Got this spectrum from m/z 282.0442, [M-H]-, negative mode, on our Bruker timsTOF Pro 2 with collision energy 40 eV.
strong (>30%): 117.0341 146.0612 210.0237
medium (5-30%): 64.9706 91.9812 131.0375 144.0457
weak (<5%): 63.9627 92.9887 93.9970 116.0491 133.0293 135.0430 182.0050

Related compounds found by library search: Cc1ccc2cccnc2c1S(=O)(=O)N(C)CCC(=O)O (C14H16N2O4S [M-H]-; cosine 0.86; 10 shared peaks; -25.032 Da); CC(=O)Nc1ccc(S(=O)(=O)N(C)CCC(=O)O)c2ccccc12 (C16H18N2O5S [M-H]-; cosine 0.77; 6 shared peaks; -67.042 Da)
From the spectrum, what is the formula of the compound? C12H13NO5S
Give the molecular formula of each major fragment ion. 210.0237 C9H8NO3S-, 117.0341 C8H5O-, 64.9706 HO2S-
Double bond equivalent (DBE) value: 7
functional_groups: carboxylic acid; sulfonamide; benzene ring; furan
Canonical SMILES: CN(CCC(=O)O)S(=O)(=O)c1cccc2ccoc12
